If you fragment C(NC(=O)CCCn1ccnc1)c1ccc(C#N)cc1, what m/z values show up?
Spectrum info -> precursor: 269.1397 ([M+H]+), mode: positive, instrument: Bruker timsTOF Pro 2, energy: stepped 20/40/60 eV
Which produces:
(116.0502, 1.00) [C8H6N+]
(201.1036, 0.90) [C12H13N2O+]
(89.0392, 0.24) [C7H5+]
CCS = 162.8
